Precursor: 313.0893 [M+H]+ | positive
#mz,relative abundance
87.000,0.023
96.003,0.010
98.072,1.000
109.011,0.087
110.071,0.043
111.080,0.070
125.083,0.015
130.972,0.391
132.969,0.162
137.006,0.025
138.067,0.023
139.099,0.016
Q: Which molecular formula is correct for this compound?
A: C13H17ClN4OS
Q: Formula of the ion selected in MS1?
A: C13H18ClN4OS+
Q: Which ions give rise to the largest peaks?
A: 130.972 C5H4ClS+, 110.071 C5H8N3+, 109.011 C6H5S+, 98.072 C4H8N3+
Q: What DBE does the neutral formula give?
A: 7
Q: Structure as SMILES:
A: CN(Cc1nnc(C)n1C)C(=O)CCc1ccc(Cl)s1
Q: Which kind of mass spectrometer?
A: Bruker timsTOF Pro 2
Q: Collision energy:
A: 60 eV
Q: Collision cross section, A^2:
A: 160.0
